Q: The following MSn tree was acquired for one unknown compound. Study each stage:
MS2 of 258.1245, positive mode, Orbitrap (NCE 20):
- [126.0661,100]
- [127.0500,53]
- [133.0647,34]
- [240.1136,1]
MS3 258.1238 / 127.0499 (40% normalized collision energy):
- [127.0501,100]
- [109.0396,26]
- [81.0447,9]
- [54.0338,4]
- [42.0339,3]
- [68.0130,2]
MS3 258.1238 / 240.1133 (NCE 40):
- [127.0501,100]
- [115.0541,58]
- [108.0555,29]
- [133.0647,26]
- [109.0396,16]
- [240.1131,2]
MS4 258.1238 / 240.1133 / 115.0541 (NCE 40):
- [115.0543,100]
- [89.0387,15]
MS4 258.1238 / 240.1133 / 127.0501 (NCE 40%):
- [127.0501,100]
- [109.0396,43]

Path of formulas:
C14H16N3O2+, minus H2O gives C14H14N3O+, minus C5H7N3O gives C9H7+
- Which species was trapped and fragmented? [M+H]+
- Empirical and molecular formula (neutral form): C14H15N3O2
- Please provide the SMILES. Cn1cnc(C(=O)NC2c3ccccc3CC2O)c1
